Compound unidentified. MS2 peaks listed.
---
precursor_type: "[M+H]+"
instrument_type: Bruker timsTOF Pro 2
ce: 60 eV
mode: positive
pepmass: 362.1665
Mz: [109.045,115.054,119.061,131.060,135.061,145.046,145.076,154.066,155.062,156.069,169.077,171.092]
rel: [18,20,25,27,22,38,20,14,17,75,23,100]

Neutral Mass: 361.1590
Precursor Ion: C22H21FN3O+
Fragments: 156.069 C10H8N2+; 145.046 C10H6F+; 119.061 C7H7N2+
Formula: C22H20FN3O
Rdbe: 14
Smiles: O=C(C1CC1c1ccccc1F)N1CC=C(c2c[nH]c3ncccc23)CC1
